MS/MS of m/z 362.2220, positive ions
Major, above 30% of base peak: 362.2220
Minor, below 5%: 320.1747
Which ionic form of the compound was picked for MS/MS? [M+H]+
Neutral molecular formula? C23H27N3O
What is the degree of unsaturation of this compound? 12
Can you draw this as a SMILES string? N(CCCCO)(c1cnc(-c2ccccc2)c(-c2ccccc2)n1)C(C)C
MS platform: Orbitrap ID-X
Which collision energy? NCE 20%
